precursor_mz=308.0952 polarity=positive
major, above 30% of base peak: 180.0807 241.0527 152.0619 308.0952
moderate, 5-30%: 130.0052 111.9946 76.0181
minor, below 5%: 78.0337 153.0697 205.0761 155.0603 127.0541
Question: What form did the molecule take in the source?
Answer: [M+H-H2O]+
Question: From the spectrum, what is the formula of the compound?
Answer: C18H16ClN3O
Question: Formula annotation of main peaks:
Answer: 241.0527 C14H10ClN2+, 205.0761 C14H9N2+, 180.0807 C13H10N+, 153.0697 C12H9+, 152.0619 C12H8+, 111.9946 C5H3ClN+, 78.0337 C5H4N+, 76.0181 C5H2N+
Question: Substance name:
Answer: N-(5-chloropyridin-2-yl)-3-phenyl-3-(1H-pyrrol-1-yl)propanamide
Question: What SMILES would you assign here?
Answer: O=C(CC(c1ccccc1)n1cccc1)Nc1ccc(Cl)cn1
Question: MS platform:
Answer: Orbitrap ID-X, MSn scans merged into one pseudo-MS2
Question: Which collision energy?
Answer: NCE 20/30/40/60 merged
